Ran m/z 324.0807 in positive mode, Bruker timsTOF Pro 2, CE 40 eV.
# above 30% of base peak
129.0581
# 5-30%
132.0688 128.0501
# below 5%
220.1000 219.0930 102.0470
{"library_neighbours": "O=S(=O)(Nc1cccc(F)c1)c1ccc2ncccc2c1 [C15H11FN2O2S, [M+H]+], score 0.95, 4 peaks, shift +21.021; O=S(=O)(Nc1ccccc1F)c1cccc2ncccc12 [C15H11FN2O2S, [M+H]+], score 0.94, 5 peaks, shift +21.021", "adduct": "[M+H]+", "formula": "C17H13N3O2S", "fragments": "132.0688 C8H8N2+, 129.0581 C9H7N+, 128.0501 C9H6N+", "smiles": "N#CCc1ccc(NS(=O)(=O)c2ccc3ncccc3c2)cc1"}
